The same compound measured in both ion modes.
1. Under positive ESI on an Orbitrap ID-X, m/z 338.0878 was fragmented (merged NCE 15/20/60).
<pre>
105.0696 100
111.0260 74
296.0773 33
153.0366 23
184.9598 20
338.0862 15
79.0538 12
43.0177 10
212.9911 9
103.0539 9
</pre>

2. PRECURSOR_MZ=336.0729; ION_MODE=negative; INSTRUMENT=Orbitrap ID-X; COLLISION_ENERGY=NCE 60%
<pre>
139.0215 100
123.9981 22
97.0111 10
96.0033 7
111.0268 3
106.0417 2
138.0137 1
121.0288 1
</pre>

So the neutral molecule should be 337.0805 from 338.0878 as [M+H]+, 337.0802 from 336.0729 as [M-H]-.
Formula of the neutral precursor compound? C16H19NO3S2
Annotate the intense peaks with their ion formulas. from the [M-H]- precursor, 139.0215 C7H7OS-; 123.9981 C6H4OS-; 97.0111 C5H5S-; 96.0033 C5H4S-
Proposed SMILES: CC(=O)c1ccc(CCNS(=O)(=O)CCc2ccccc2)s1
